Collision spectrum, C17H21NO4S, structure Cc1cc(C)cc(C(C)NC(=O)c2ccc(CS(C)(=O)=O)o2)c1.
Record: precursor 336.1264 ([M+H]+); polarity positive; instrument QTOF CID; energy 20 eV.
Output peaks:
strong (>30%): 133.102 [C10H13+]
medium (5-30%): 124.040 [C6H6NO2+] 204.034 [C7H10NO4S+]
CCS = 182.4
